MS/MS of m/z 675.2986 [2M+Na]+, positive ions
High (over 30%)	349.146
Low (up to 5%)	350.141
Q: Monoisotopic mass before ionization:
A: 326.1554
Q: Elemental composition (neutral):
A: C15H20F2N4O2
Q: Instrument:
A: Bruker timsTOF Pro 2
Q: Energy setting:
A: 20/40/60 eV combined
Q: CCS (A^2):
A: 265.1
